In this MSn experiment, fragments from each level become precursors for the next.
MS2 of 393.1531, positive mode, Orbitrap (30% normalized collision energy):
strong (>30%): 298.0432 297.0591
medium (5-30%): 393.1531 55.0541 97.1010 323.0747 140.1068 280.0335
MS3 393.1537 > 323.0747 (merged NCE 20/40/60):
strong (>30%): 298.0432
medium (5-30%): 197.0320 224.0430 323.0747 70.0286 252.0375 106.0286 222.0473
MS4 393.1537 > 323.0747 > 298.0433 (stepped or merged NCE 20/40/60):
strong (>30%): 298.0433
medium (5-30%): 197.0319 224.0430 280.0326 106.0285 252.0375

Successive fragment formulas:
C19H20F3N4O2+ -(C5H10)-> C14H10F3N4O2+
- In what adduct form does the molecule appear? [M+H]+
- what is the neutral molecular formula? C19H19F3N4O2
- Top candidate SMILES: CC1CCCC(C)N1C(=O)c1cc2nc(-c3ccco3)cc(C(F)(F)F)n2n1
